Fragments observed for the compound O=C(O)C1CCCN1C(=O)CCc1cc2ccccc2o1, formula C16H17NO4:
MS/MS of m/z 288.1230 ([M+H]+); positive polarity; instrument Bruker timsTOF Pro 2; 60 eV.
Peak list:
70.0653   12, 77.0388   12, 102.0467   3, 103.0546   14, 105.0337   3, 117.0697   2, 131.0498   100
